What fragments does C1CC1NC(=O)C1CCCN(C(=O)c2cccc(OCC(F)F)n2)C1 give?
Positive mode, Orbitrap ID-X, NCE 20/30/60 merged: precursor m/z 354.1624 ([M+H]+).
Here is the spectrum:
354.162  23
297.105  58
225.084  4
204.047  85
176.052  100
151.123  29
94.029  30
93.021  14
82.065  2
70.065  3
65.020  4
